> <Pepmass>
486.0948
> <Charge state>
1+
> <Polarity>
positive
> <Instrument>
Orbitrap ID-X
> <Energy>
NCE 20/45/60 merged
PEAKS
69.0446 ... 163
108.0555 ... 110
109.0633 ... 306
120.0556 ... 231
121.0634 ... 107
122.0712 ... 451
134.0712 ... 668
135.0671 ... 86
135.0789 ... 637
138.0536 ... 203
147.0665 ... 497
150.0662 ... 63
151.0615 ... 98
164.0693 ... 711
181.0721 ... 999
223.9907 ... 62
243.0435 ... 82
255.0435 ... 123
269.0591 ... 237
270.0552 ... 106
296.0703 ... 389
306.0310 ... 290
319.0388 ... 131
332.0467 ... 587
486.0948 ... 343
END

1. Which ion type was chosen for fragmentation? [M+H]+
2. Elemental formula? C20H17Cl2N9O2
3. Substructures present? aniline nitrogen, nitro, benzene ring, pyridine, imidazole, pyrimidine, aryl chloride
4. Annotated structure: Nc1nc(NCCNc2ncc(-n3ccnc3)c(-c3ccc(Cl)cc3Cl)n2)ccc1[N+](=O)[O-]
